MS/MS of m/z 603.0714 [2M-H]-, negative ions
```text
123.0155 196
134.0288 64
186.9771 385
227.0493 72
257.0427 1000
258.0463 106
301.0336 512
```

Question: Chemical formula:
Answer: C11H14N2O4S2
Question: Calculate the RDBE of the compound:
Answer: 6
Question: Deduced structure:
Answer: O=C(O)CSc1ccc(S(=O)(=O)N2CCCC2)cn1
Question: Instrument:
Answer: Bruker timsTOF Pro 2
Question: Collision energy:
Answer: stepped 20/40/60 eV
Question: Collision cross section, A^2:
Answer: 216.1
